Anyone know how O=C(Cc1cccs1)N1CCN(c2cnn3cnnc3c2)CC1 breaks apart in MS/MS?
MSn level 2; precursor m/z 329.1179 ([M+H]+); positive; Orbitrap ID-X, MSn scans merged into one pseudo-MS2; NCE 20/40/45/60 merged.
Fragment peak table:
#m/z (Th)	norm. int.	ion
53.038	7	C4H5+
70.065	7	C4H8N+
97.010	22	C5H5S+
162.077	17	C7H8N5+
178.109	23	C8H12N5+
194.063	20	C10H12NOS+
205.119	16	C9H13N6+
329.117	100	C15H17N6OS+
